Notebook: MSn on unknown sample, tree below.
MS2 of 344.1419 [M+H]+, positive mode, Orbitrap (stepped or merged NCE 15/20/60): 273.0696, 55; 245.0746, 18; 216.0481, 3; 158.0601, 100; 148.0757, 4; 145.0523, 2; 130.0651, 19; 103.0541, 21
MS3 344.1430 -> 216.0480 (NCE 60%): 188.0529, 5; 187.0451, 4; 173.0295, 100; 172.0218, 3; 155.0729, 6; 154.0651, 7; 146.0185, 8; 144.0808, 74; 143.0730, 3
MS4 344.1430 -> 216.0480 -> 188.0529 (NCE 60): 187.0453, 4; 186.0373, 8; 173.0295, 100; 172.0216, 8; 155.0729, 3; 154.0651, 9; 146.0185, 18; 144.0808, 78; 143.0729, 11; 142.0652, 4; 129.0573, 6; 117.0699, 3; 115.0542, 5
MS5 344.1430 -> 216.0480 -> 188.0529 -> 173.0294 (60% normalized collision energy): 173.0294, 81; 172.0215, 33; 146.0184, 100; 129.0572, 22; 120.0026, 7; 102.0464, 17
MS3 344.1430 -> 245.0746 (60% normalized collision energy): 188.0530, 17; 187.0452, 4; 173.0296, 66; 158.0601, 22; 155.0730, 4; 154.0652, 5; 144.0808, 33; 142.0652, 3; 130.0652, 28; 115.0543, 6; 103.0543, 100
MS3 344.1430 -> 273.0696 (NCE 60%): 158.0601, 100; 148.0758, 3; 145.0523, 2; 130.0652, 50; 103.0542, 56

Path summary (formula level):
C18H22N3O2S+ -(C6H12N2O)-> C12H10NOS+ -(CO)-> C11H10NS+ -(CH3)-> C10H7NS+
C18H22N3O2S+ -(C5H9NO)-> C13H13N2OS+
C18H22N3O2S+ -(C4H9N)-> C14H13N2O2S+
{"formula": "C18H21N3O2S", "smiles": "Cc1cccc2cc(C(=O)N3CSCC3C(=O)NCC3CC3)[nH]c12"}
